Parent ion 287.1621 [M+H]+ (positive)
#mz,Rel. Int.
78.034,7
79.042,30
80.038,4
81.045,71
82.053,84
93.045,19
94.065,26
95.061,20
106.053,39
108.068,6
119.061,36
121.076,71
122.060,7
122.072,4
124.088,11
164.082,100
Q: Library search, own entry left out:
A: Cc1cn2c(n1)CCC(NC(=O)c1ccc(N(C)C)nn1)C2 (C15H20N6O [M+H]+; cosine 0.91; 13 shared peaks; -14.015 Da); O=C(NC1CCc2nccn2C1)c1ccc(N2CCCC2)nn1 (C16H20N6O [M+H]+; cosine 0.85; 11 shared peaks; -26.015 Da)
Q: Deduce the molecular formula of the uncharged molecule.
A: C14H18N6O
Q: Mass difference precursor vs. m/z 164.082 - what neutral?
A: C6H9N3
Q: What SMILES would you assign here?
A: CN(C)c1ccc(C(=O)NC2CCc3nccn3C2)nn1
Q: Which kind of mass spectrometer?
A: Bruker timsTOF Pro 2
Q: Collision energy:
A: 60 eV
Q: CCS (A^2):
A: 171.7
